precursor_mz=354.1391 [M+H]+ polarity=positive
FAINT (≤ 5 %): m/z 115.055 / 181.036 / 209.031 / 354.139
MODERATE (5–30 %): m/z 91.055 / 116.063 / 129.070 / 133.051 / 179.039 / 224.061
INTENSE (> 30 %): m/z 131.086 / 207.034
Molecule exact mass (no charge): 353.1310
Based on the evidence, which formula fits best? C18H19N5OS
Give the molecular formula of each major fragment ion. 207.034 C8H7N4OS+, 131.086 C10H11+, 91.055 C7H7+
Informative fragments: 91.055 = benzyl/tropylium
Index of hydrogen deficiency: 12
Structural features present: amide, thioether, benzene ring, pyrazole, pyrimidine
Molecular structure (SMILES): O=C(CSc1ncnc2c1cnn2C)NC1CCCc2ccccc21
MS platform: Bruker timsTOF Pro 2
Energy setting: stepped 20/40/60 eV
CCS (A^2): 188.4
